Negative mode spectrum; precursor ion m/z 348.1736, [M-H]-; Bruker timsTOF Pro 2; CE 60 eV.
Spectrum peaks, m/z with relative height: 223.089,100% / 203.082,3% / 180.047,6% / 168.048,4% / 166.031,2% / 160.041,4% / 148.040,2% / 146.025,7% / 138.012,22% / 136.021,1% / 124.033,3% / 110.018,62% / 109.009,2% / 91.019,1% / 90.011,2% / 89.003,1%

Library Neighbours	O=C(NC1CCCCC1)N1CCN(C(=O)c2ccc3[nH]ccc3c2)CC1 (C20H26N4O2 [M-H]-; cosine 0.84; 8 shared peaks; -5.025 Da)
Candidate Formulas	C20H28ClNO2 (+0.1 ppm), C18H24FN3O3 (+2.0 ppm), C16H26F3N3S (+2.6 ppm), C16H23F4N3O (+9.0 ppm); 39 CHNOPSFCl formulas within 10 ppm
Formula	C18H24FN3O3
Fragments	223.089 C11H12FN2O2-; 180.047 C9H7FNO2-; 168.048 C8H7FNO2-; 160.041 C9H6NO2-; 146.025 C8H4NO2-
Smiles	C1CCC(NC(=O)N2CCN(C(=O)c3ccc(O)cc3F)CC2)CC1
Name	N-cyclohexyl-4-(2-fluoro-4-hydroxybenzoyl)piperazine-1-carboxamide
